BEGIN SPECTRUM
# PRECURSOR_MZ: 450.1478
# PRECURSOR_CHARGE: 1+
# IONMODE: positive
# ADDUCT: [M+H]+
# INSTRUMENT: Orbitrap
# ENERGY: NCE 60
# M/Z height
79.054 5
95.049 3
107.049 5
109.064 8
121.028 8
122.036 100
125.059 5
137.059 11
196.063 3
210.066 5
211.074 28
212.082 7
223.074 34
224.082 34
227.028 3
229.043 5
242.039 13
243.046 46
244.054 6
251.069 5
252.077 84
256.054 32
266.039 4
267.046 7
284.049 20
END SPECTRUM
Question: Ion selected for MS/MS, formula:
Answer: C24H24N3O4S+
Question: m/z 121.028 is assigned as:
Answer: C7H5O2+
Question: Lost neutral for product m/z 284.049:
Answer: C10H14O2
Question: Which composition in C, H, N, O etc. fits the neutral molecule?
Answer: C24H23N3O4S
Question: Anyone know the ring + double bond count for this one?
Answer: 15
Question: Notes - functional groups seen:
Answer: amide; lactam; methoxy; benzene ring; pyridine
Question: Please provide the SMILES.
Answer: COc1ccccc1OCC(=O)Nc1ccc2c(c1)Sc1ncccc1C(=O)N2C(C)C
